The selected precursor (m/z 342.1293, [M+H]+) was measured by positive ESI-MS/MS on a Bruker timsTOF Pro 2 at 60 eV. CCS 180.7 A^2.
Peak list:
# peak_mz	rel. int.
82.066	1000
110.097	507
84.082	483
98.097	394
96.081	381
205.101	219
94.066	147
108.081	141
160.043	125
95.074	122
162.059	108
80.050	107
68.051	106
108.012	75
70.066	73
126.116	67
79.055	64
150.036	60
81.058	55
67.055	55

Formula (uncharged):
C15H20FN3O3S
Deduced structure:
CS(=O)(=O)NCC1CCN(Cc2nc3ccc(F)cc3o2)CC1
